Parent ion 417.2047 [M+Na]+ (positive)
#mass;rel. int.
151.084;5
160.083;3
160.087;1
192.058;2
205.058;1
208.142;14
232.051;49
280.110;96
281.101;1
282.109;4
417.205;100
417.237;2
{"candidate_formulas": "C22H31FO5 (-0.2 ppm), C18H30N6O2S (+1.0 ppm), C22H34O4S (-5.8 ppm), C19H35FO5S (-8.7 ppm), C15H31F5N4S (-8.8 ppm); 67 CHNOPSFCl formulas within 10 ppm", "formula": "C18H30N6O2S", "fragments": "280.110 C11H19N3NaO2S+; 232.051 C9H11N3NaOS+; 208.142 C9H19N3NaO+; 151.084 C6H12N2NaO+", "smiles": "CC(C)NC(=O)CN1CCN(C(=O)CSc2nnc3n2CCCCC3)CC1", "instrument": "Bruker timsTOF Pro 2", "collision_energy": "40 eV", "ccs": "197.8"}
